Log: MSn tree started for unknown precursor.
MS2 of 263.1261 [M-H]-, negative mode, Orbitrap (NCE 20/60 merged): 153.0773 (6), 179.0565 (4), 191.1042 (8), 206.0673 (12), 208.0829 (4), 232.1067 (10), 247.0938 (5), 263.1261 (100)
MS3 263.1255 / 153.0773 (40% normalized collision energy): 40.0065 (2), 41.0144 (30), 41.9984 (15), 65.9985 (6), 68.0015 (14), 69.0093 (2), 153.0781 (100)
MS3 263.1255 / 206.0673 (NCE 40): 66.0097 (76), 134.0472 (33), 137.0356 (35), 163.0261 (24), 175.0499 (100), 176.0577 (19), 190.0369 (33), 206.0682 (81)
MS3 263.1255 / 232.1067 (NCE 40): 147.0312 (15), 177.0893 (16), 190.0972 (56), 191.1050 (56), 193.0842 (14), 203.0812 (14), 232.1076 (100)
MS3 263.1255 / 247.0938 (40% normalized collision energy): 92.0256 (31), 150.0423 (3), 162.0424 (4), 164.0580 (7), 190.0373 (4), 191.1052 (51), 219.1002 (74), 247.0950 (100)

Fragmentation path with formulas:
C11H15N6O2-, minus C5H6N2O gives C6H9N4O-
C11H15N6O2-, minus C3H7N gives C8H8N5O2-
C11H15N6O2-, minus CH3O gives C10H12N6O-
C11H15N6O2-, minus CH4 gives C10H11N6O2-
- Molecular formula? C11H16N6O2
- Propose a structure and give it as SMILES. COCc1cc(=O)n2[nH]c(N3CCNCC3)nc2n1
